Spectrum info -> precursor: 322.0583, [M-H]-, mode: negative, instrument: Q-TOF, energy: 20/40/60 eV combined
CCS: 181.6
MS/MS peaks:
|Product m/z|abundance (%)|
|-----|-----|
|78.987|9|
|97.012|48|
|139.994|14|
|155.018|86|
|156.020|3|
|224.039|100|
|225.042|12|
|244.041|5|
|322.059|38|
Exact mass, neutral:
323.0650
Parent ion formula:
C15H16NO3S2-
The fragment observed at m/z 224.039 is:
C10H10NO3S-
What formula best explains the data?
C15H17NO3S2
Rings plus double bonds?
8
Structure, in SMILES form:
O=S(C)(=O)c1ccc(C(C)NC(=O)c2ccc(C)s2)cc1
